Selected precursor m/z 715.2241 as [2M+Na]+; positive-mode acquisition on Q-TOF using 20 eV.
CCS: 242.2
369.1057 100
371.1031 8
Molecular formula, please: C15H20F2N2O3S
